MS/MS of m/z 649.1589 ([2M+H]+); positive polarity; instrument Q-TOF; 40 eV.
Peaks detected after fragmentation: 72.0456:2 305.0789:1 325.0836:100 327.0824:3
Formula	C12H15F3N2O3S
Groups	sulfone; urea; benzene ring; trifluoromethyl
Smiles	CN(C)C(=O)NCc1cc(C(F)(F)F)cc(S(C)(=O)=O)c1
